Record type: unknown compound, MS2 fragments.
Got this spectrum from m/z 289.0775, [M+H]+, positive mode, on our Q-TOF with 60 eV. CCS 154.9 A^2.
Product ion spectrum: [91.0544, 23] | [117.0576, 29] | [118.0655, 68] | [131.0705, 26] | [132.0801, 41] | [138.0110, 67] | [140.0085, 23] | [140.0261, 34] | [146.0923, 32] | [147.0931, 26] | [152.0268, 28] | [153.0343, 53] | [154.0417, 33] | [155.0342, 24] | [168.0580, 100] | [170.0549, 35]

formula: C12H17ClN2O2S
smiles: CS(=O)(=O)N1CCCN(c2ccccc2Cl)CC1
